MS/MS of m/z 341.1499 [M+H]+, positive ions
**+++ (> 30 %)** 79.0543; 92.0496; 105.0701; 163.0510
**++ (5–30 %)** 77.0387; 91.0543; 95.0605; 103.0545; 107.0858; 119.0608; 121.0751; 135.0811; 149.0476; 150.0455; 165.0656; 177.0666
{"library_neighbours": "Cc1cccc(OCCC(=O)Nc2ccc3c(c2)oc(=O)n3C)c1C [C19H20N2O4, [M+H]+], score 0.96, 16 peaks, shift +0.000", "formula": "C19H20N2O4", "fragments": "163.0510 C8H7N2O2+, 105.0701 C8H9+, 92.0496 C6H6N+, 79.0543 C6H7+, 77.0387 C6H5+", "diagnostic_ions": "77.0387 = phenyl", "name": "3-(3,4-dimethylphenoxy)-N-(3-methyl-2-oxo-2,3-dihydro-1,3-benzoxazol-6-yl)propanamide", "smiles": "Cc1ccc(OCCC(=O)Nc2ccc3c(c2)oc(=O)n3C)cc1C", "instrument": "Bruker timsTOF Pro 2", "collision_energy": "60 eV", "ccs": "192.4"}
